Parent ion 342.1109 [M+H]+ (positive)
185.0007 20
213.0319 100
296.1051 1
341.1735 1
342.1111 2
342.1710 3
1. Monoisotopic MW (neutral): 341.1030
2. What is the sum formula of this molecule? C16H20ClNO5
3. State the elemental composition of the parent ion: C16H21ClNO5+
4. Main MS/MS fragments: 213.0319 C10H10ClO3+, 185.0007 C8H6ClO3+
5. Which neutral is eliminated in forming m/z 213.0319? C6H11NO2
6. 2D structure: CCOc1c(Cl)cc(C(=O)N2CCCCC2C(=O)O)cc1OC
7. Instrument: Bruker timsTOF Pro 2
8. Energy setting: 20 eV
9. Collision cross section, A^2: 180.0
